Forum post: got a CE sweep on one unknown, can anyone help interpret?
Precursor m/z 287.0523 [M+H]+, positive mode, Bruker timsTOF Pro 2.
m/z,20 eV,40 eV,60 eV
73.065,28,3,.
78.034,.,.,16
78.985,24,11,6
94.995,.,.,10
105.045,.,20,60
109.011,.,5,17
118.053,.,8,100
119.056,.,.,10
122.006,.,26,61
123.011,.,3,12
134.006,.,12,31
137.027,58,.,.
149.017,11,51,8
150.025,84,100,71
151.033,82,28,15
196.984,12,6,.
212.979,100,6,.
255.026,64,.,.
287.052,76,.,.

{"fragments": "255.026 C10H11N2O2S2+, 212.979 C7H5N2O2S2+, 196.984 C7H5N2OS2+, 151.033 C7H7N2S+, 150.025 C7H6N2S+, 149.017 C7H5N2S+, 137.027 C4H9O3S+, 134.006 C7H4NS+", "formula": "C11H14N2O3S2", "smiles": "COC(C)CS(=O)(=O)Nc1nsc2ccccc12"}
